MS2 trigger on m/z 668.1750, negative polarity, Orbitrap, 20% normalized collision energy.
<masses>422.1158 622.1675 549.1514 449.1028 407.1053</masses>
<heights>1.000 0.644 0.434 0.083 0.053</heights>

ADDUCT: [M+HCOO]-
NEUTRAL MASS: 623.1762
FORMULA: C29H27F2N7O5S
FRAGMENTS: 622.1675 C29H26F2N7O5S-
CLASS: N-phenylureas
NAME: Relugolix
SMILES: CONC(=O)Nc1ccc(-c2sc3c(c2CN(C)C)c(=O)n(-c2ccc(OC)nn2)c(=O)n3Cc2c(F)cccc2F)cc1
